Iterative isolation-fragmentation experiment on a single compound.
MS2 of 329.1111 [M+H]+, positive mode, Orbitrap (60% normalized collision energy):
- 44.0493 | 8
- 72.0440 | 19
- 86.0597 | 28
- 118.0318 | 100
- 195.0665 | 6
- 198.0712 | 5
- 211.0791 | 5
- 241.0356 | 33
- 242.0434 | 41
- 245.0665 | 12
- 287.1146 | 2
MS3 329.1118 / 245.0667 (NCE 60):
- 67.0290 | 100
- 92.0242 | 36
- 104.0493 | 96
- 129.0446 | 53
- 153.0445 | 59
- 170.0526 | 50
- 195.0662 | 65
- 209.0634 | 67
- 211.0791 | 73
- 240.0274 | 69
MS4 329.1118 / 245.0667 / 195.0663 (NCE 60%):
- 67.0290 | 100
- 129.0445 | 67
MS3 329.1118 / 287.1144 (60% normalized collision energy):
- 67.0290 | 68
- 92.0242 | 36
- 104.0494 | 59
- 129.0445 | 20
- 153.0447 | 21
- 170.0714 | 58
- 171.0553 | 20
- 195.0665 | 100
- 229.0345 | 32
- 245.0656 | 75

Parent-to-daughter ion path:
C18H18FN2OS+, minus CNO gives C17H18FNS+
{"formula": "C18H17FN2OS", "smiles": "CC(=O)NCCSc1c(-c2ccc(F)cc2)[nH]c2ccccc12"}
